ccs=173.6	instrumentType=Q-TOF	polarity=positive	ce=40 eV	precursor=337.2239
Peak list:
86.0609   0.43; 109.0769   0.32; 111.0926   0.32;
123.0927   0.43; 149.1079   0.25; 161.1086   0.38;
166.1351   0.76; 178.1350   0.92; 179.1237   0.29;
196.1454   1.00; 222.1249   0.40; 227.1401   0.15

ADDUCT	[M+H]+
FORMULA	C17H28N4O3
FRAGMENTS	196.1454 C10H18N3O+; 178.1350 C10H16N3+; 166.1351 C9H16N3+; 123.0927 C7H11N2+; 86.0609 C4H8NO+
GROUPS	urea; pyrazole
SMILES	C1OCCC1C(C)NC(=O)NC1CCOC1c1c(C)nn(C)c1C
NAME	1-[1-(oxolan-3-yl)ethyl]-3-[(2R,3S)-2-(1,3,5-trimethyl-1H-pyrazol-4-yl)oxolan-3-yl]urea
